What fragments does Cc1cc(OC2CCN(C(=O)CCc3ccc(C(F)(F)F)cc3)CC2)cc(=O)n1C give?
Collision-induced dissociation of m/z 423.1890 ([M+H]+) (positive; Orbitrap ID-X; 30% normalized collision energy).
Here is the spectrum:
- Strong (over 30%): 84.080 [C5H10N+] / 140.070 [C7H10NO2+]
- Medium (5 to 30%): 264.119 [C15H16F2NO+] / 284.126 [C15H17F3NO+] / 340.115 / 423.189 [C22H26F3N2O3+]
- Weak (up to 5%): 403.183 [C22H25F2N2O3+]
